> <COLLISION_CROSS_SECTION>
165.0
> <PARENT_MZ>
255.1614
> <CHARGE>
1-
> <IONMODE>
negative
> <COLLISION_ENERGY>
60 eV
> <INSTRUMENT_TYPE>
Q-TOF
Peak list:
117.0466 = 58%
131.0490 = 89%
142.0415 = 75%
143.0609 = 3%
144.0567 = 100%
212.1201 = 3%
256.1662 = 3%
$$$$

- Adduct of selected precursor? [M-H]-
- From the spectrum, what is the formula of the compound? C15H20N4
- Give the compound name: 7-(1H-1,3-benzodiazol-2-yl)-2,7-diazaspiro[4.5]decane
- Propose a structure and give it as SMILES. c1ccc2[nH]c(N3CCCC4(CCNC4)C3)nc2c1
